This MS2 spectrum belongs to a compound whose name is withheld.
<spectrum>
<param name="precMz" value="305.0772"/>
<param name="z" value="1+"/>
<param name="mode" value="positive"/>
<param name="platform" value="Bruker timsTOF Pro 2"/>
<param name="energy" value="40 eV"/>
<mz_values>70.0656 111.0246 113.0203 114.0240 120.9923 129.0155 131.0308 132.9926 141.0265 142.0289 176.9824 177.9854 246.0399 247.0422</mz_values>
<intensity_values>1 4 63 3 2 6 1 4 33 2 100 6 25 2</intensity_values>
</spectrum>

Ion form [M+H]+; neutral M computed as 305.0772 - 1.0073 = 304.0699.
Of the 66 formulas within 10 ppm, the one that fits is C12H14F2N2O3S (+2.0 ppm, RDBE 6).
Going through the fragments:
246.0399 C10H10F2NO2S+, loss of C2H5NO
176.9824 C6H3F2O2S+, loss of C6H12N2O
113.0203 C6H3F2+, loss of C6H12N2O3S
Give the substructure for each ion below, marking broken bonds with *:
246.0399 *C1CCCN1S(=O)(=O)c1cccc(F)c1F
176.9824 *S(=O)(=O)c1cccc(F)c1F
113.0203 *c1cccc(F)c1F
Identified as O=S(=O)(c1cccc(F)c1F)N1CCCC1C(=O)NC (molecular formula C12H14F2N2O3S).
